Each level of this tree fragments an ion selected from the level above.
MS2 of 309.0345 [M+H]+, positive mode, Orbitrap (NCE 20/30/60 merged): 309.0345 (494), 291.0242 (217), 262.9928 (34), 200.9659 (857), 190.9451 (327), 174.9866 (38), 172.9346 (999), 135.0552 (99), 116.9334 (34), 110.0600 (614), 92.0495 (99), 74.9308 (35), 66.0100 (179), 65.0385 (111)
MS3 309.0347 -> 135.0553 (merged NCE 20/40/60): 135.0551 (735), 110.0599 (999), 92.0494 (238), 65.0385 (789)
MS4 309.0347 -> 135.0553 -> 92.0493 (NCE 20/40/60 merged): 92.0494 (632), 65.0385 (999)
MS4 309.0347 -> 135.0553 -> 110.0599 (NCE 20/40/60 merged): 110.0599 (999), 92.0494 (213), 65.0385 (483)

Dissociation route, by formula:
C12H14BrN4O+ -(C5H7BrN2)-> C7H7N2O+ -(CHNO)-> C6H6N+
{"formula": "C12H13BrN4O", "smiles": "CCn1ncc(Br)c1C(=O)NCc1ccccn1"}
